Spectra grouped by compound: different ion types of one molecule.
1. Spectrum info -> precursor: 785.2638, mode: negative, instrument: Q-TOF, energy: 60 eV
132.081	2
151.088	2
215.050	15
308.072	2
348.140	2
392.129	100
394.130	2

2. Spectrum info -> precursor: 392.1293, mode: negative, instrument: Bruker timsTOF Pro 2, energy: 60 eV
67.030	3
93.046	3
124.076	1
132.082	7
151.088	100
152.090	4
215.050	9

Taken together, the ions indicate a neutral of 393.1355 from 785.2638 as [2M-H]-, 393.1366 from 392.1293 as [M-H]-.
1. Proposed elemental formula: C18H23N3O5S
2. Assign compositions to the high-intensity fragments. from the [M-H]- precursor, 151.088 C8H11N2O-, 132.082 C9H10N-
3. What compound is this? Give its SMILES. CC(Cc1ccc(NS(=O)(=O)c2cnn(C3CCOCC3)c2)cc1)C(=O)O
